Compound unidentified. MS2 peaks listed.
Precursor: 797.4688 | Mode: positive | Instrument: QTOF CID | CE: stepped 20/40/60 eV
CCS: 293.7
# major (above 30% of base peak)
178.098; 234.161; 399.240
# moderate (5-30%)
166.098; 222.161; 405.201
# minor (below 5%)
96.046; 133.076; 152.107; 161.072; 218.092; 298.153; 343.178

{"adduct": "[2M+H]+", "formula": "C22H30N4O3", "smiles": "Cc1ccccc1OCC(=O)NCC1CC(=O)N(C(C)(C)C)C1c1cnn(C)c1"}
